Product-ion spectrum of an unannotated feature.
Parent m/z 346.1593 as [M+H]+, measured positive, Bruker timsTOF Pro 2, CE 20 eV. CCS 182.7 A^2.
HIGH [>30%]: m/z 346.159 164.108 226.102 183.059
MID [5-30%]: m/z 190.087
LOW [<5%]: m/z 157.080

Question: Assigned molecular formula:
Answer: C18H23N3O2S
Question: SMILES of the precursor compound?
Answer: CC(C)(C)c1cnc(NC(=O)N2CCOCC2c2ccccc2)s1
Question: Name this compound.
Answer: N-(5-tert-butyl-1,3-thiazol-2-yl)-3-phenylmorpholine-4-carboxamide
